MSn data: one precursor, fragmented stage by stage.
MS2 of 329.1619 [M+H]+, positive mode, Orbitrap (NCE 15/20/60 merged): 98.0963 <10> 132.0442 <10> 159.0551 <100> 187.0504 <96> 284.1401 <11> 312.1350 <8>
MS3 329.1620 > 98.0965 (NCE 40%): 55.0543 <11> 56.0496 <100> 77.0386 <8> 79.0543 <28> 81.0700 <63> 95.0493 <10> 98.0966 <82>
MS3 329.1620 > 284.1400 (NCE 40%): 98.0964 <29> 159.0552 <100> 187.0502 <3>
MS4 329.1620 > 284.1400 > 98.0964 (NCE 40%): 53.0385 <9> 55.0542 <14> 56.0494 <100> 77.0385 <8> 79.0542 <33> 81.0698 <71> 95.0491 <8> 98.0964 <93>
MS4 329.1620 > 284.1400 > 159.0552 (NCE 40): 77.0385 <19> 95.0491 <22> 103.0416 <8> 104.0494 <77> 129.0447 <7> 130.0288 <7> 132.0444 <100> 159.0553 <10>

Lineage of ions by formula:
C17H21N4O3+ -(C11H9N3O3)-> C6H12N+
C17H21N4O3+ -(CH3NO)-> C16H18N3O2+ -(C10H6N2O2)-> C6H12N+
C17H21N4O3+ -(CH3NO)-> C16H18N3O2+ -(C7H11NO)-> C9H7N2O+
formula: C17H20N4O3
smiles: NC(=O)C1(NC(=O)Cn2ncc3ccccc3c2=O)CCCCC1
name: 1-[2-(1-oxo-1,2-dihydrophthalazin-2-yl)acetamido]cyclohexane-1-carboxamide
